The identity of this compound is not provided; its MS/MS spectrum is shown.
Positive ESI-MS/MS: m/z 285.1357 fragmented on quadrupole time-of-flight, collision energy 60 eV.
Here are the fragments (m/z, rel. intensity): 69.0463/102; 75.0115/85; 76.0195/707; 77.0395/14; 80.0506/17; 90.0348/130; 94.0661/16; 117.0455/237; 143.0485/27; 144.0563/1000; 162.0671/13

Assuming [M+H]+, what neutral mass results? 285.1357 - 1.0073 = 284.1284 Da.
Accurate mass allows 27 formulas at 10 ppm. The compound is C15H16N4O2 (+3.9 ppm, 10 rings plus double bonds).
Top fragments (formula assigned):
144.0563 C8H6N3+, loss of C7H11NO2
117.0455 C7H5N2+, loss of C8H12N2O2
90.0348 C6H4N+, loss of C9H13N3O2
76.0195 C5H2N+, loss of C10H15N3O2
69.0463 C3H5N2+, loss of C12H12N2O2
Likely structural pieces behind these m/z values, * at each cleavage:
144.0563 *c1cc(-n2cccn2)ccn1
76.0195 *c1ccnc(*)c1
69.0463 *n1cccn1
Pretty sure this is n1ccc(-n2cccn2)cc1C(=O)N1CC(O)C2(CC2)C1 - formula checks out as C15H16N4O2.
